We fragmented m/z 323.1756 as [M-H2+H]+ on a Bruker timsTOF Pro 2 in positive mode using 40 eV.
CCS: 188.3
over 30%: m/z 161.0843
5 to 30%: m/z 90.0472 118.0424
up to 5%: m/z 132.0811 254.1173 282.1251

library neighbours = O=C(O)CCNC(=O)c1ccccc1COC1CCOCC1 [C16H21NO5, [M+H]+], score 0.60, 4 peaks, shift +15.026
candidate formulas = C20H24N2O2 (+0.6 ppm), C18H29O3P (-4.5 ppm), C10H25FN8OS (-5.0 ppm), C12H29ClN6S (-7.2 ppm), C8H21F5N8 (+9.4 ppm); 28 CHNOPSFCl formulas within 10 ppm
formula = C20H24N2O2
smiles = O=C(NCCN1CCCC1)c1ccc(COc2ccccc2)cc1
